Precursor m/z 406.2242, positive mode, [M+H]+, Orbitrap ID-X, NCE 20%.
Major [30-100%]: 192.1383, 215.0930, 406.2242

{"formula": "C23H27N5O2", "groups": "methoxy, urea, benzene ring, pyridine, pyrrolidine, pyrazole", "smiles": "COc1cccc(CC2CCCN2C(=O)Nc2ccc(-n3nc(C)cc3C)nc2)c1"}
